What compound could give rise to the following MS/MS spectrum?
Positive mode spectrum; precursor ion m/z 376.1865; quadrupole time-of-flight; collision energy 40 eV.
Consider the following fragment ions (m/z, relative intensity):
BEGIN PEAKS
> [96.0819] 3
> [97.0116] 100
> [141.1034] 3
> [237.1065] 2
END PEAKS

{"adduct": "[M+H]+", "formula": "C20H26FN3OS", "smiles": "O=C(NCCc1ccccc1F)NCC1CCCN(Cc2cccs2)C1"}
